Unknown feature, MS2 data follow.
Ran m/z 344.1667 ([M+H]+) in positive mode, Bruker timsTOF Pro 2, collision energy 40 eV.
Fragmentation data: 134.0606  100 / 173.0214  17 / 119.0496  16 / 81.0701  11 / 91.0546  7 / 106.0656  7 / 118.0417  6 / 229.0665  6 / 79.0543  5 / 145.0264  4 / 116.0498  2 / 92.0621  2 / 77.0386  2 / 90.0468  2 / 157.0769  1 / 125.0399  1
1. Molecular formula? C20H22FNO3
2. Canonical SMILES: c1(OCc2cccc(C(=O)NC3CCC(O)CC3)c2)cccc(F)c1
